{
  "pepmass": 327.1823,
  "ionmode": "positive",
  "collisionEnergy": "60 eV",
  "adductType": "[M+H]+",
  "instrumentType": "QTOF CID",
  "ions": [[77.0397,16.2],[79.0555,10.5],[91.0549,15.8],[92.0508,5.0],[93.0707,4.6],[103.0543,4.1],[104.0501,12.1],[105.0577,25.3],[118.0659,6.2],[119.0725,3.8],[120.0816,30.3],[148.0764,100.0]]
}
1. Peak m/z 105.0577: C7H7N+
2. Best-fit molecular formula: C18H22N4O2
3. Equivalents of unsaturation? 10
4. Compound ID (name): N-[(2-cyclobutyl-6-oxo-1,6-dihydropyrimidin-4-yl)methyl]-4-(dimethylamino)benzamide
5. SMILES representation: CN(C)c1ccc(C(=O)NCc2cc(=O)[nH]c(C3CCC3)n2)cc1
